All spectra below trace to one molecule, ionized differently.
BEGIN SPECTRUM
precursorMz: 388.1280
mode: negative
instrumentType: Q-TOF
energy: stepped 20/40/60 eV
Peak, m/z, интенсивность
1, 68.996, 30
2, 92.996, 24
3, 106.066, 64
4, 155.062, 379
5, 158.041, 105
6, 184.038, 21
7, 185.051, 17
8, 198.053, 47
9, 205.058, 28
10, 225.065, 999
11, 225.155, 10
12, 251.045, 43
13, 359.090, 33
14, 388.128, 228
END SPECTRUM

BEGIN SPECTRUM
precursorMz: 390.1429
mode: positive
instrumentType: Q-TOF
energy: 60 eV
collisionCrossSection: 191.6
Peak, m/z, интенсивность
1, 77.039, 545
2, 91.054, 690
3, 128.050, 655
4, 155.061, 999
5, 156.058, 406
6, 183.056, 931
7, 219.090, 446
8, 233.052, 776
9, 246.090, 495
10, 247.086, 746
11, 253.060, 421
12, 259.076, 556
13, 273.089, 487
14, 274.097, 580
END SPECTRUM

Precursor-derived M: 389.1353 from 388.1280 as [M-H]-, 389.1356 from 390.1429 as [M+H]+.
State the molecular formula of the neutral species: C20H18F3N3O2
What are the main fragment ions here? from the [M+H]+ precursor, 274.097 C17H12N3O+; 233.052 C12H7F2N2O+; 128.050 C9H6N+; 91.054 C7H7+; 77.039 C6H5+
Candidate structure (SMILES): CCOc1ccc(NC(=O)c2cnn(-c3ccccc3C)c2C(F)(F)F)cc1
